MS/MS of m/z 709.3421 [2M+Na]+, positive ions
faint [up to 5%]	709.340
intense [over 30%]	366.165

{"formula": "C16H21N7O2", "instrument": "Bruker timsTOF Pro 2", "collision_energy": "20 eV", "ccs": "266.4"}
